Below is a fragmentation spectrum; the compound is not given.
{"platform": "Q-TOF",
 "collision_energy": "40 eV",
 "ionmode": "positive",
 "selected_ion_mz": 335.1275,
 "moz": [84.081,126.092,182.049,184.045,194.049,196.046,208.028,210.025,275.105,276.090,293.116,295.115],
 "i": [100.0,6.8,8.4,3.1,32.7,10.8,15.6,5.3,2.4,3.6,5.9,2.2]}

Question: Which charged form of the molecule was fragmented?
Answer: [M+H]+
Question: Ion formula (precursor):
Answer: C16H20ClN4O2+
Question: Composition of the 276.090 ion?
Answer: C14H15ClN3O+
Question: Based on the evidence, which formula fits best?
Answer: C16H19ClN4O2
Question: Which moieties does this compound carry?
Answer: amide, benzene ring, pyrrolidine, imidazole, aryl chloride
Question: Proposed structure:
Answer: CC(=O)N1CCC(C)(C(=O)Nc2nc3cccc(Cl)c3n2C)C1
